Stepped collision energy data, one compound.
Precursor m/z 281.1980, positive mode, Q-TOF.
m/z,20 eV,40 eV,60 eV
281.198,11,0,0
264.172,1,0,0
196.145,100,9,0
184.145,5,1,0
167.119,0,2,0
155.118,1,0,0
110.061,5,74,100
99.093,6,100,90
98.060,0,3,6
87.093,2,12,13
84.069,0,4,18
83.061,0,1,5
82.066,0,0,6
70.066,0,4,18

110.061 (C6H8NO+) becomes the base peak at high energy, while 196.145 (C10H18N3O+) holds that role at low energy.
ADDUCT: [M+H]+
FORMULA: C14H24N4O2
SMILES: c1(C)nc(CN2CCN(C(=O)C(C)(C)N)CC2)oc1C
